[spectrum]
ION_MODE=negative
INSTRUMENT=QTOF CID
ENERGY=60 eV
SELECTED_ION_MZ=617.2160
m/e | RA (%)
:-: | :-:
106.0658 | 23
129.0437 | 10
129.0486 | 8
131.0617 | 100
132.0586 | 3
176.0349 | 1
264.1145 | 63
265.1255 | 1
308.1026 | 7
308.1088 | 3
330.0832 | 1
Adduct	[2M-H]-
Formula	C17H15N3O3
Name	2-methyl-4-(2-{1H-pyrrolo[2,3-b]pyridin-3-yl}acetamido)benzoic acid
Smiles	Cc1cc(NC(=O)Cc2c[nH]c3ncccc23)ccc1C(=O)O
